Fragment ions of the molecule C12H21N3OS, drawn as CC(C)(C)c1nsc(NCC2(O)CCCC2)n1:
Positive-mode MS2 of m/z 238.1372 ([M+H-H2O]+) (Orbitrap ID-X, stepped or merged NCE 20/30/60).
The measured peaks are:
{"masses": [41.0384,53.0383,55.0540,57.0696,59.9899,75.0009,79.0539,81.0697,95.0487,96.0807,113.0420,116.0527,155.0638,158.0748,170.0749,238.1378], "heights": [26,52,37,178,48,73,287,366,33,46,32,110,64,592,88,999], "ann": ["C3H5+","C4H5+","C4H7+","C4H9+","","","C6H7+","C6H9+","","C6H10N+","","","C7H11N2S+","C6H12N3S+","C7H12N3S+","C12H20N3S+"]}
